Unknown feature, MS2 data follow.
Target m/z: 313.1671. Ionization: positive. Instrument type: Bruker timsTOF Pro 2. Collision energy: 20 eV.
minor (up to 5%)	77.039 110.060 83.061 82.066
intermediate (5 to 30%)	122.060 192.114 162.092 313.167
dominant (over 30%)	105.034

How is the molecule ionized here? [M+H]+. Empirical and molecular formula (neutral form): C17H20N4O2. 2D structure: c1cccc(C(=O)NC(C)(C)c2noc(CCCCC#N)n2)c1.
